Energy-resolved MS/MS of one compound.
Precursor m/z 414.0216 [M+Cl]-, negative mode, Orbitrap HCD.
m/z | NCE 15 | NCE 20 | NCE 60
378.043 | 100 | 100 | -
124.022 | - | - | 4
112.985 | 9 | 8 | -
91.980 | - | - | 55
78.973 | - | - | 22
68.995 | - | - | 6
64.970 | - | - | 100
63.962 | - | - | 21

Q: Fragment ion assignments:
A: 378.043 C15H15F3NO3S2-
Q: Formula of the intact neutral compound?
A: C15H16F3NO3S2
Q: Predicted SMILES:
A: COC(CNS(=O)(=O)Cc1ccc(C(F)(F)F)cc1)c1ccsc1
